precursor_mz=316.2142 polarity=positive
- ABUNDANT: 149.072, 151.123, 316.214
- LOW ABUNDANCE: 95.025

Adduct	[M+H]+
Formula	C17H25N5O
Precursor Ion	C17H26N5O+
Fragments	151.123 C9H15N2+; 149.072 C8H9N2O+
Smiles	Cc1nn(C)c(C)c1CC(C)NC(=O)c1cnn(C2CCC2)c1
Instrument	Bruker timsTOF Pro 2
Collision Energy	20 eV
Ccs	181.2
